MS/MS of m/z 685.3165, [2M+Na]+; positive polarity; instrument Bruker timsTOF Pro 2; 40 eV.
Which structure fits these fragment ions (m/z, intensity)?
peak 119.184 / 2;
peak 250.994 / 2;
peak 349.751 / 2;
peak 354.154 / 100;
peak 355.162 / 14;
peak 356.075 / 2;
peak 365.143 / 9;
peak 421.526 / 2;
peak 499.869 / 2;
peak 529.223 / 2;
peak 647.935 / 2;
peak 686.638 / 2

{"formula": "C16H21N5O3", "fragments": "354.154 C16H21N5NaO3+"}
